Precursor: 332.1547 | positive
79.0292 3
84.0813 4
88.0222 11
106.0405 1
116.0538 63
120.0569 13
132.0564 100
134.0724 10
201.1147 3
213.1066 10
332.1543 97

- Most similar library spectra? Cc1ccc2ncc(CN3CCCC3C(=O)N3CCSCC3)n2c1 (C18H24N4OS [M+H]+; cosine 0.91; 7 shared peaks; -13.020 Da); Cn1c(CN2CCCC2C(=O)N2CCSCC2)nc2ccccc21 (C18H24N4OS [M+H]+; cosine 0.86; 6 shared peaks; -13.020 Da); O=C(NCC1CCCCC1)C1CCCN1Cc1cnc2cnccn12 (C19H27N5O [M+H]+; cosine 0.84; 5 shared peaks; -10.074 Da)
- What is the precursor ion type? [M+H]+
- Which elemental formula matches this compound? C16H21N5OS
- Precursor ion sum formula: C16H22N5OS+
- Identify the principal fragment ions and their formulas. 213.1066 C10H17N2OS+, 134.0724 C7H8N3+, 132.0564 C7H6N3+, 120.0569 C6H6N3+, 116.0538 C5H10NS+, 88.0222 C3H6NS+, 84.0813 C5H10N+
- Molecular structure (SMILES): O=C(C1CCCN1Cc1cn2cccnc2n1)N1CCSCC1
- What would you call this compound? 4-[1-({imidazo[1,2-a]pyrimidin-2-yl}methyl)pyrrolidine-2-carbonyl]thiomorpholine
- Instrument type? Bruker timsTOF Pro 2
- CE: stepped 20/40/60 eV
- Collision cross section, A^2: 179.6
